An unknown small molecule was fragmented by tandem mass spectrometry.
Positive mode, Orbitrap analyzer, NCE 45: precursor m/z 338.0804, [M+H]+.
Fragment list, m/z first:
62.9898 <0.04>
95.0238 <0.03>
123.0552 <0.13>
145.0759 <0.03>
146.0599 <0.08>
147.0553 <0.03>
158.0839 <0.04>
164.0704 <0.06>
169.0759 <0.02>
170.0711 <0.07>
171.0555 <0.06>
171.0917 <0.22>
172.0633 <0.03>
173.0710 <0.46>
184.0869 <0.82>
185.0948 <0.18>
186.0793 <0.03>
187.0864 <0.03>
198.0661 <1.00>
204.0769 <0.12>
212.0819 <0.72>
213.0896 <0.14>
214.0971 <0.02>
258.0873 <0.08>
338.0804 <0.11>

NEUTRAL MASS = 337.0732
PRECURSOR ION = C14H16N3O5S+
FRAGMENTS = 212.0819 C12H10N3O+; 198.0661 C11H8N3O+; 184.0869 C11H10N3+
FORMULA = C14H15N3O5S
RDBE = 9
GROUPS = carboxylic acid, amide, benzene ring, pyrazole
SMILES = CC(C(=O)Nc1cccc(-n2ccc(C(=O)O)n2)c1)S(C)(=O)=O
